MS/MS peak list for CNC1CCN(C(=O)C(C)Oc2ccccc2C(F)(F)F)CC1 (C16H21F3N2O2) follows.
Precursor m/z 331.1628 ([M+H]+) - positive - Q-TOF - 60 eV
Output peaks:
143.031|1000;95.030|254;123.025|119;149.041|110;84.082|104;82.066|67;141.052|65;145.027|40;83.073|39;127.036|37;91.055|36;169.048|36
CCS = 165.6
